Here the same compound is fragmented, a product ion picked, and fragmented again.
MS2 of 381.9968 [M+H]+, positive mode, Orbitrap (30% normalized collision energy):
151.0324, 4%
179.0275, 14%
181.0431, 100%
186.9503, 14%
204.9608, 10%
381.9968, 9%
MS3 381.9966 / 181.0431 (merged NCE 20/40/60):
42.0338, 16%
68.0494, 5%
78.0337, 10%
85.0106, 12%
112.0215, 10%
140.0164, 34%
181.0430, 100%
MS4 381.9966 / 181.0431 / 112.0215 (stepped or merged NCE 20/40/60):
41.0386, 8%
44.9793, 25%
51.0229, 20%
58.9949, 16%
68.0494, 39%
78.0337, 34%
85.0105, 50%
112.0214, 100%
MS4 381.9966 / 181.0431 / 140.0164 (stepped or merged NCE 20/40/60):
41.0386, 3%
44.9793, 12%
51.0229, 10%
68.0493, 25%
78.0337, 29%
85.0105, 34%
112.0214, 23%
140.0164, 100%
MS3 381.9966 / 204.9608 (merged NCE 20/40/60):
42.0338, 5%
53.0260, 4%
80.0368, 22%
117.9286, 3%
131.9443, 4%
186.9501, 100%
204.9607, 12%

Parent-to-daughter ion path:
C13H13BrN5O2S+, minus C5H4BrN3O gives C8H9N2OS+, minus C2H3N gives C6H6NOS+
Which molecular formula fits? C13H12BrN5O2S
Name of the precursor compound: 4-bromo-N-(2,6-dimethyl-4-oxothieno[2,3-d]pyrimidin-3(4H)-yl)-1-methyl-1H-pyrazole-3-carboxamide
Connectivity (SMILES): c1(C)nc2sc(C)cc2c(=O)n1NC(=O)c1nn(C)cc1Br
